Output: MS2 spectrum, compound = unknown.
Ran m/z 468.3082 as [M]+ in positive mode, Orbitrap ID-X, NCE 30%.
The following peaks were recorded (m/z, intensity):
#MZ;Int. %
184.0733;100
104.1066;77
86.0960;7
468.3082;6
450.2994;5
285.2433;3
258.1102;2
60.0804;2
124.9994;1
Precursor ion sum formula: C22H47NO7P+
Which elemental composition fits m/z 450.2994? C22H45NO6P+
What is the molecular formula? C22H47NO7P+
To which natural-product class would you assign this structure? Fatty acids / Glycerophospholipids
Which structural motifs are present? ester; alcohol; quaternary ammonium; phosphate; long alkyl chain
Molecular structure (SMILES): CCCCCCCCCCCCCC(=O)OCC(O)COP(=O)(O)OCC[N+](C)(C)C
Can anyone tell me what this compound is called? 1-Myristoyl-sn-glycero-3-phosphocholine
